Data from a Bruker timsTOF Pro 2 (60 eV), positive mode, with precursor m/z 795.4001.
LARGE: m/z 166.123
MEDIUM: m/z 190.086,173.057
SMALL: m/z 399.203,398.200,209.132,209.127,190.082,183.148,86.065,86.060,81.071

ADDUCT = [2M+H]+
FORMULA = C20H26F3N3O2
PRECURSOR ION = C40H53F6N6O4+
NAME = 1-[3-(2-oxopyrrolidin-1-yl)cyclohexyl]-3-{[2-(2,2,2-trifluoroethyl)phenyl]methyl}urea
SMILES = N1(C2CCCC(NC(=O)NCc3ccccc3CC(F)(F)F)C2)CCCC1=O
